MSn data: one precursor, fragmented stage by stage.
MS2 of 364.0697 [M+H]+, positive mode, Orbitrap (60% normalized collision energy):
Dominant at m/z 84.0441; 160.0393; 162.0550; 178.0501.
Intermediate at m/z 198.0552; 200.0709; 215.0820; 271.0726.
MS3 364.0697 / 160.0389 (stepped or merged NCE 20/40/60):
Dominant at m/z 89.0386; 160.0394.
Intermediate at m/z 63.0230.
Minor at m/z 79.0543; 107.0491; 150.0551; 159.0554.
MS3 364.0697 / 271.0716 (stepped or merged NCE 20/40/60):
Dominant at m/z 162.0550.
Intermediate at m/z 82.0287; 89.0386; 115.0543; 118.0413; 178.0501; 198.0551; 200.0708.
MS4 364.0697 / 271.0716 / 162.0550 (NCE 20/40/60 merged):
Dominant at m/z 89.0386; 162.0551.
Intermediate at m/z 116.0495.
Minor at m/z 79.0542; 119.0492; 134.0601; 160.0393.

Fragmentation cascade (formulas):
C16H15ClN3O5+, minus C7H9ClN2O3 gives C9H6NO2+
C16H15ClN3O5+, minus C2H4ClNO gives C14H11N2O4+, minus C5H3NO2 gives C9H8NO2+
Question: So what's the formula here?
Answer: C16H14ClN3O5
Question: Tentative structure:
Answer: C(=O)(CCl)NCc1cccc2c1C(=O)N(C1CCC(=O)NC1=O)C2=O
Question: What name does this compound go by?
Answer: TNF-alpha-IN-1
